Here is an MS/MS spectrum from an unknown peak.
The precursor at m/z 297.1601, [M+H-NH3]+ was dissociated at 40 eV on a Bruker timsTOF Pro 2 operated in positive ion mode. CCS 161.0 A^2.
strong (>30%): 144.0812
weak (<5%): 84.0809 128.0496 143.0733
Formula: C18H23N3O2
Smiles: Cn1cc(CCC(=O)N2CCCCC2C(N)=O)c2ccccc21
